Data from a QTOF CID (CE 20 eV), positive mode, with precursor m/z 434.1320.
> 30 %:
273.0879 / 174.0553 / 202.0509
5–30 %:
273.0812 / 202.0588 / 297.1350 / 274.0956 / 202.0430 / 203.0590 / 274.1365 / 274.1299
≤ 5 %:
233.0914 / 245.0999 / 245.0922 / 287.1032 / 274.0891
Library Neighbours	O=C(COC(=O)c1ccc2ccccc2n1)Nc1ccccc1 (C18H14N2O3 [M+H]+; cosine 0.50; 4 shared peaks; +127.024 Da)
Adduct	[M+H]+
Candidate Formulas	C21H18F3N3O4 (-0.5 ppm), C19H29ClNO4PS (+0.9 ppm), C16H19ClF3N7O2 (+1.5 ppm), C23H19N3O6 (-6.1 ppm); 222 CHNOPSFCl formulas within 10 ppm
Formula	C21H18F3N3O4
Smiles	CC(C(=O)N(C)CC(=O)Nc1ccccc1C(F)(F)F)N1C(=O)c2ccccc2C1=O
